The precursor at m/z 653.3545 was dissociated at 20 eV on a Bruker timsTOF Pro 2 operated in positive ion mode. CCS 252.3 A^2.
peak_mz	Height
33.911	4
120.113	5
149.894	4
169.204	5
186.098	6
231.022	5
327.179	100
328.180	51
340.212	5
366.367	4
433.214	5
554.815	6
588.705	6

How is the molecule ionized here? [2M+H]+. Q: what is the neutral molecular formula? C18H22N4O2. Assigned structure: CCc1nn(C)cc1C(=O)NC1CCC(=O)NC1c1ccccc1.
